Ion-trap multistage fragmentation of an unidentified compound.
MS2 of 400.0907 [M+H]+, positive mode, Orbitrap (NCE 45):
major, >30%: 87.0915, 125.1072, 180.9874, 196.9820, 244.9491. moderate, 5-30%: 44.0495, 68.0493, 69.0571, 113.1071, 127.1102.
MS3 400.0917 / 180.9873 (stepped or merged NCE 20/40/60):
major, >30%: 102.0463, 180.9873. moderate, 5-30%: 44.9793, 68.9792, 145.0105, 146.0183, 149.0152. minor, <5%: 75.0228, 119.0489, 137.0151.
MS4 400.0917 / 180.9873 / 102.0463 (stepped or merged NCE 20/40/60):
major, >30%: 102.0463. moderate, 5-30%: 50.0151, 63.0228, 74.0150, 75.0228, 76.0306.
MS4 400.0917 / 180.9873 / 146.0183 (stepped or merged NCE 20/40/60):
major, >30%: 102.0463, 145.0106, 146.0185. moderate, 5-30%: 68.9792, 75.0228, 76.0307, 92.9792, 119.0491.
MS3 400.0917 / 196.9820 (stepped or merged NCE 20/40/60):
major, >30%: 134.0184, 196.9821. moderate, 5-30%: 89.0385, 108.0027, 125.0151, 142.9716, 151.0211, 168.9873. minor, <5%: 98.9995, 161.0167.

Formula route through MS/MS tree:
C17H23ClN3O2S2+, minus C8H17N3O2S gives C9H6ClS+, minus Cl gives C9H6S+
Q: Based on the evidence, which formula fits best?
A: C17H22ClN3O2S2
Q: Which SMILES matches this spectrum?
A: c12cc(Cl)ccc1sc(C)c2S(=O)(=O)N1CCC(N2CCNCC2)C1
